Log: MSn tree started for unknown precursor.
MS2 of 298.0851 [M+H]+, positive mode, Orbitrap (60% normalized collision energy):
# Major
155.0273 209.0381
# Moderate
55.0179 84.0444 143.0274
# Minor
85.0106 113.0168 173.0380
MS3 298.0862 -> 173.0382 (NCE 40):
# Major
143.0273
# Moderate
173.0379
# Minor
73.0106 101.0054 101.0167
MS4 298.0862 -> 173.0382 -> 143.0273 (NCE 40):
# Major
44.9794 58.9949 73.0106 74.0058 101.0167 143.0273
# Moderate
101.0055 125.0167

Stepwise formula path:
C12H16N3O4S+ -(C6H7NO2)-> C6H9N2O2S+ -(CH2O)-> C5H7N2OS+
1. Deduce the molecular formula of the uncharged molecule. C12H15N3O4S
2. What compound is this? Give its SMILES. CC(=O)N1CC(C(=O)Nc2ncc(C3(O)COC3)s2)C1
